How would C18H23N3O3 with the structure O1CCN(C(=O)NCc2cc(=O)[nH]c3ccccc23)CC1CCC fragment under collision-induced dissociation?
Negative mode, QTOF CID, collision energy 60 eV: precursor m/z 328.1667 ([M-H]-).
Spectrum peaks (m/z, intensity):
strong (>30%): 144.0457 [C9H6NO-] 116.0503 [C8H6N-]
medium (5-30%): 199.0506 [C11H7N2O2-] 157.0526 [C10H7NO-]
weak (<5%): 146.0583 199.0546 142.0648 [C10H8N-] 200.0492
Collision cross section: 182.4
